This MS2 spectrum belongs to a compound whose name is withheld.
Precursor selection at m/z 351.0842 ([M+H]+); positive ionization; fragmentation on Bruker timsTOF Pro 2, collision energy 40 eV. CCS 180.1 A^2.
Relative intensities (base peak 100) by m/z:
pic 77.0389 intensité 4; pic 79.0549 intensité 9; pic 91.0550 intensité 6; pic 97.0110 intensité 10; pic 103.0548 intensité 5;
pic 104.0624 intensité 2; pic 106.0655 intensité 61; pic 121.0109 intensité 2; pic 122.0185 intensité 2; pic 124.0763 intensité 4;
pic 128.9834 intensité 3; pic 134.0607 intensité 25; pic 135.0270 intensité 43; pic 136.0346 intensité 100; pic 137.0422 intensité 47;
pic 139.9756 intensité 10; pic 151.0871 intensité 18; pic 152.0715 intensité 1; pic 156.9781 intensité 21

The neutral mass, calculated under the [M+H]+ assumption, is 351.0842 - 1.0073 = 350.0769 Da.
10 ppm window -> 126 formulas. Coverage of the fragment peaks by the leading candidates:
C13H19FN2O4S2 -0.3 ppm, 100%
C11H13F3N6O2S -1.0 ppm, 91%
C16H18N2O3S2 +3.0 ppm, 100%
Tie-break: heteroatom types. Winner C16H18N2O3S2 (+3.0 ppm, RDBE 9); runner-up C13H19FN2O4S2 needs more element kinds.
Here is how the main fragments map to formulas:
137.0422 C8H9S+, loss of C8H10N2O3S
136.0346 C8H8S+, loss of C8H11N2O3S
135.0270 C8H7S+, loss of C8H12N2O3S
134.0607 C8H8NO+, loss of C8H11NO2S2
106.0655 C7H8N+, loss of C9H11NO3S2
Substructures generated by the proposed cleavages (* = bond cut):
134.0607 *C(=O)c1cccc(CC)n1
106.0655 *c1cccc(CC)n1
Best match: CCc1cccc(C(=O)NC2CC(C)S(=O)(=O)c3sccc32)n1 [C16H18N2O3S2]
